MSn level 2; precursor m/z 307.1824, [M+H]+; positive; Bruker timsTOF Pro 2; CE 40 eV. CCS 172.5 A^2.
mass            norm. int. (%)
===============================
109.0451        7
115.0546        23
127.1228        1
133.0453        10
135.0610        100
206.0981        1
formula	C17H23FN2O2
smiles	CC(O)CN1CCN(C(=O)C2(c3ccc(F)cc3)CC2)CC1
